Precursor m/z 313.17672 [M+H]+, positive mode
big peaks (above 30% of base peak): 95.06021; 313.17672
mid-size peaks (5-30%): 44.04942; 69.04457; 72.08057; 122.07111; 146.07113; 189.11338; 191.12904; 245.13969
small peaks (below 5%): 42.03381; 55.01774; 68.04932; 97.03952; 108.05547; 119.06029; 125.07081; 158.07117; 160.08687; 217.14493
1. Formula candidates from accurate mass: C16H20N6O (-1.3 ppm), C14H29ClO5 (-2.9 ppm), C13H29FN2OS2 (-3.5 ppm); 15 CHNOPSFCl formulas within 5 ppm
2. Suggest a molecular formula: C16H20N6O
3. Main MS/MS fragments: 245.13969 C13H17N4O+, 191.12904 C10H15N4+, 189.11338 C10H13N4+, 146.07113 C8H8N3+, 122.07111 C6H8N3+, 95.06021 C5H7N2+, 72.08057 C4H10N+, 44.04942 C2H6N+
4. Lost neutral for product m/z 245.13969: C3H4N2
5. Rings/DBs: 10
6. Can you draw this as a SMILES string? CC(C(=O)N1CC2CN(c3ncccn3)CC2C1)n1cccn1
7. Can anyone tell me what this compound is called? 2-(1H-pyrazol-1-yl)-1-[5-(pyrimidin-2-yl)-octahydropyrrolo[3,4-c]pyrrol-2-yl]propan-1-one
8. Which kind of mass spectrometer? Orbitrap ID-X, MSn scans merged into one pseudo-MS2
9. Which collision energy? merged NCE 20/40/45/60
